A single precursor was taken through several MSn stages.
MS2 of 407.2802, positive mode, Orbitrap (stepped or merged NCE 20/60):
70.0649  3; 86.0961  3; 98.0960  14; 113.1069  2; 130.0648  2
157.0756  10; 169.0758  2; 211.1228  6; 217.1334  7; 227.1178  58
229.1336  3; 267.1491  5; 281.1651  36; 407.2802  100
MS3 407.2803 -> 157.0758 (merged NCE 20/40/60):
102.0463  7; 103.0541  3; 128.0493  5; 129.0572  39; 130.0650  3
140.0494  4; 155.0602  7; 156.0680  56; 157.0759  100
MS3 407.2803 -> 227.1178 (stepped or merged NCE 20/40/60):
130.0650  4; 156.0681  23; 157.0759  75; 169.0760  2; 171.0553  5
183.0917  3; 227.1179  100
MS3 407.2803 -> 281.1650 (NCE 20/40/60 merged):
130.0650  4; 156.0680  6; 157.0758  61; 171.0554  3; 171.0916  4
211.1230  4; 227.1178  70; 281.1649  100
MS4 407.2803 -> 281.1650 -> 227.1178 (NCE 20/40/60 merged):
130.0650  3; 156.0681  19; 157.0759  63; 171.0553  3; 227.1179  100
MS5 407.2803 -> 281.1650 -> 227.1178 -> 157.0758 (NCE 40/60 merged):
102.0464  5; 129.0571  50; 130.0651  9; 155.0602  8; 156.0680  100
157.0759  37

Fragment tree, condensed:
C25H35N4O+ -(C15H26N2O)-> C10H9N2+
C25H35N4O+ -(C11H20N2)-> C14H15N2O+
C25H35N4O+ -(C7H14N2)-> C18H21N2O+ -(C4H6)-> C14H15N2O+ -(C4H6O)-> C10H9N2+
Q: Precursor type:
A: [M+H]+
Q: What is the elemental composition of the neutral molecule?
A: C25H34N4O
Q: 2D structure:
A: CC(C)N1CCN(CC#CCOC2CCN(c3ccnc4ccccc34)CC2)CC1
